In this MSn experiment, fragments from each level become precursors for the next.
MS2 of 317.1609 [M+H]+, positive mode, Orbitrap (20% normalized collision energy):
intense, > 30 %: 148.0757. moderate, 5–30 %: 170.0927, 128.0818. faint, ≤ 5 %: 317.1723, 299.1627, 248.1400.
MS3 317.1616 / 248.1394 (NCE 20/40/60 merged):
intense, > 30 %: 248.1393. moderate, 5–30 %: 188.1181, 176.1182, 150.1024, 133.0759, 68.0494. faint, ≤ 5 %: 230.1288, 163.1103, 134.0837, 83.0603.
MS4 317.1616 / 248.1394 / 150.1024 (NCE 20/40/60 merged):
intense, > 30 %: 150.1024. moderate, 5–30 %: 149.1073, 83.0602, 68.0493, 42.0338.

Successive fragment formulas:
C16H21N4O3+, minus C3H3NO gives C13H18N3O2+, minus C5H6O2 gives C8H12N3+
FORMULA	C16H20N4O3
SMILES	n1oc(C2NCCOc3ccccc32)nc1C(C)(C)NC(C)=O
